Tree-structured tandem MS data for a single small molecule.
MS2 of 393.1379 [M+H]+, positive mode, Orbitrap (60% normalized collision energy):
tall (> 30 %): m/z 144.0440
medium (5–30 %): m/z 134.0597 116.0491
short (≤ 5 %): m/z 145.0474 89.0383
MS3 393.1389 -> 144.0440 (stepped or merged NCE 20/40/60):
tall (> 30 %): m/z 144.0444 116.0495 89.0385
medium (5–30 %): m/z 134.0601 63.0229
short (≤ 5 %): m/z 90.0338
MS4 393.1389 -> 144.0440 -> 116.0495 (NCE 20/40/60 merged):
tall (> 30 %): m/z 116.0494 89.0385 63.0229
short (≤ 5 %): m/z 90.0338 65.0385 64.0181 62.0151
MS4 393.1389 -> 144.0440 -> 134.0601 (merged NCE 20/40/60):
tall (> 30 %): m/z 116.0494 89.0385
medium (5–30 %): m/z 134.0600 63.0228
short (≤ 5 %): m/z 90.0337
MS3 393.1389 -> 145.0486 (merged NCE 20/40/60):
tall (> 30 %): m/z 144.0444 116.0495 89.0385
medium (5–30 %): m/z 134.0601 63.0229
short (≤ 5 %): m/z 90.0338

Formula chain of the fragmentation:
C21H21N4O2S+ -(C12H15N3OS)-> C9H6NO+ -(CO)-> C8H6N+
FORMULA	C21H20N4O2S
SMILES	O=C(c1cc2ccccn2c1)N1CCCC(Cc2nc(-c3ccsc3)no2)C1
